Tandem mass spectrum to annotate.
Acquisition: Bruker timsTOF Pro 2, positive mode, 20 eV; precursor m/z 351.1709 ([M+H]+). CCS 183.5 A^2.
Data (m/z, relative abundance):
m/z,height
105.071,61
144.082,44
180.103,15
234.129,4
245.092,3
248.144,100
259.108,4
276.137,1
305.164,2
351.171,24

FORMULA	C21H22N2O3
SMILES	Cc1ccccc1CN(CC(=O)O)C(=O)Cc1c[nH]c2cccc(C)c12
